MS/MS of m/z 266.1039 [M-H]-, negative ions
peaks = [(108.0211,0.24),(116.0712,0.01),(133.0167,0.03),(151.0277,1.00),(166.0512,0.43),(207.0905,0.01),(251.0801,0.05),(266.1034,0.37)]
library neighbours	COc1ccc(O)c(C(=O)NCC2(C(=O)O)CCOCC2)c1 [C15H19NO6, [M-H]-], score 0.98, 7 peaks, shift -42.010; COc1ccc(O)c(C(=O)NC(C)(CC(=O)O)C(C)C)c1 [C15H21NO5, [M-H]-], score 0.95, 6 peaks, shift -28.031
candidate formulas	C13H17NO5 (+1.9 ppm), C10H18FNO6 (-2.4 ppm), C8H18ClN5O3 (+5.1 ppm), C12H18N3O2P (-9.3 ppm); 14 CHNOPSFCl formulas within 10 ppm
formula	C13H17NO5
fragments	251.0801 C12H13NO5-, 166.0512 C8H8NO3-, 151.0277 C7H5NO3-, 108.0211 C6H4O2-
rdbe	6
smiles	COc1ccc(O)c(C(=O)NCC(C)(C)C(=O)O)c1
name	3-[(2-hydroxy-5-methoxyphenyl)formamido]-2,2-dimethylpropanoic acid
instrument	Bruker timsTOF Pro 2
collision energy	stepped 20/40/60 eV
ccs	161.1
